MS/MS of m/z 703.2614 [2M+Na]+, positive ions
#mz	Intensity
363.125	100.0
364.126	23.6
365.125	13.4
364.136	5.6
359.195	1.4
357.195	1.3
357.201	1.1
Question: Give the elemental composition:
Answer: C18H20N4OS
Question: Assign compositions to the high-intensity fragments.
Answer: 363.125 C18H20N4NaOS+
Question: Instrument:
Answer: Bruker timsTOF Pro 2
Question: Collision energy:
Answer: 40 eV
Question: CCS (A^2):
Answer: 253.4
